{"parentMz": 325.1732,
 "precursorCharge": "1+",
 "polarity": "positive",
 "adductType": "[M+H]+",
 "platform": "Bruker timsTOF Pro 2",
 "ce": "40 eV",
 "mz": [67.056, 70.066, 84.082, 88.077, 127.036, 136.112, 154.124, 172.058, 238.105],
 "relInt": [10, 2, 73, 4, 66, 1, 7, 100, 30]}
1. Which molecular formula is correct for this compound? C17H22F2N2O2
2. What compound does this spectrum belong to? 2-(3,4-difluorophenyl)-N-[(1R,2S)-2-(3-hydroxypyrrolidin-1-yl)cyclopentyl]acetamide
3. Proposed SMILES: O=C(Cc1ccc(F)c(F)c1)NC1CCCC1N1CCC(O)C1
